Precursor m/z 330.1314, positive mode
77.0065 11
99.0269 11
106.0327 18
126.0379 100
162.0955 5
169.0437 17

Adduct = [M+H]+
Candidate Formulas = C14H15N7O3 (+1.5 ppm), C14H23N3O2S2 (+2.9 ppm), C13H25ClFNO3S (+4.1 ppm), C18H19NO5 (-6.7 ppm); 49 CHNOPSFCl formulas within 10 ppm
Formula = C14H23N3O2S2
Fragments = 169.0437 C7H9N2OS+; 126.0379 C6H8NS+; 106.0327 C3H8NOS+; 99.0269 C5H7S+; 77.0065 C2H5OS+
Groups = urea, thiazole
Smiles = CCc1cnc(CNC(=O)N2CCS(=O)C(C)(C)CC2)s1
Name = N-[(5-ethyl-1,3-thiazol-2-yl)methyl]-7,7-dimethyl-1-oxo-1lambda4,4-thiazepane-4-carboxamide
Instrument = Bruker timsTOF Pro 2
Collision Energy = 40 eV
Ccs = 172.2
